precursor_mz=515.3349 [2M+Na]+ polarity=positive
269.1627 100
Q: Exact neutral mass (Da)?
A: 246.1732
Q: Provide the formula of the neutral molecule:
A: C15H22N2O
Q: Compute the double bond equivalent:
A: 6
Q: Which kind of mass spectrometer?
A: Bruker timsTOF Pro 2
Q: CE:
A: 20 eV
Q: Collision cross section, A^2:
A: 249.2
